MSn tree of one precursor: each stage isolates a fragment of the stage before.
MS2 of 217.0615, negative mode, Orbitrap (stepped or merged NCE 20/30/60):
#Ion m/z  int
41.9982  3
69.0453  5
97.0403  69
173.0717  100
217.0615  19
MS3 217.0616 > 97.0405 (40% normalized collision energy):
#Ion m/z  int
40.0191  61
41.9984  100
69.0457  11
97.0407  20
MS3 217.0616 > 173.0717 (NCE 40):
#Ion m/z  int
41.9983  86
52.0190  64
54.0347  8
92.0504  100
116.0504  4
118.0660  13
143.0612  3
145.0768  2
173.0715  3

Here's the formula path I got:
C11H9N2O3- -(C7H4O2)-> C4H5N2O-
C11H9N2O3- -(CO2)-> C10H9N2O-
Adduct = [M-H]-
Formula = C11H10N2O3
Smiles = c1[nH]c(=O)n(-c2cccc(C(=O)O)c2)c1C
